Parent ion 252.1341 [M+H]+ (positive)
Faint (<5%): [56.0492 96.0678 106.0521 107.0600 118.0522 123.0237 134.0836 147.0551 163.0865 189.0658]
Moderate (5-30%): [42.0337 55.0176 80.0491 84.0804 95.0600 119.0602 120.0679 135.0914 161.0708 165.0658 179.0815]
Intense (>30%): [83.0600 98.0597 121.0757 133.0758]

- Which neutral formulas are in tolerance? C10H19F2N3S (+0.2 ppm), C12H17N3O3 (-0.7 ppm), C7H18ClN7O (+2.7 ppm)
- Based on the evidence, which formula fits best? C12H17N3O3
- Determine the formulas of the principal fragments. 133.0758 C8H9N2+, 121.0757 C7H9N2+, 98.0597 C5H8NO+, 83.0600 C4H7N2+, 80.0491 C5H6N+
- Which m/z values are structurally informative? 84.0804 = tetrahydropyridinium (piperidine type)
- Anyone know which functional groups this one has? carboxylic acid; lactam; imidazole
- Output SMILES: CCN1C(=O)CCC(C(=O)O)C1c1nccn1C
- Instrument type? Orbitrap ID-X
- Energy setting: NCE 60%
